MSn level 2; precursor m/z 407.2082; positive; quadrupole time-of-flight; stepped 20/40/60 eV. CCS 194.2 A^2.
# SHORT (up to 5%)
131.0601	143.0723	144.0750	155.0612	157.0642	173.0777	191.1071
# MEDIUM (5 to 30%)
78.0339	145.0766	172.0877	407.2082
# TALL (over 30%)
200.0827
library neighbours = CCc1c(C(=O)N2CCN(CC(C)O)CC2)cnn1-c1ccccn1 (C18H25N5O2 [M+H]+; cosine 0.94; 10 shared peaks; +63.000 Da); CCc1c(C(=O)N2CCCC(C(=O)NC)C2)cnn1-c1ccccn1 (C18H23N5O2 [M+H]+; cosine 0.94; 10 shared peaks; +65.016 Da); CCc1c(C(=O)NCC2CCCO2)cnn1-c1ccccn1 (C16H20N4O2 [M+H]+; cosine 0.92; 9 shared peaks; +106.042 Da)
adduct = [M+H]+
candidate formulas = C23H26N4O3 (+1.1 ppm), C18H35ClF3O2P (-1.5 ppm), C20H27FN4O4 (-1.7 ppm), C21H23FN8 (-5.0 ppm); 98 CHNOPSFCl formulas within 10 ppm
formula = C23H26N4O3
fragments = 200.0827 C11H10N3O+; 172.0877 C10H10N3+; 155.0612 C10H7N2+; 78.0339 C5H4N+
rdbe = 13
groups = amide; methoxy; benzene ring; pyridine; pyrazole
smiles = CCc1c(C(=O)N2CC(Cc3cc(OC)cc(OC)c3)C2)cnn1-c1ccccn1
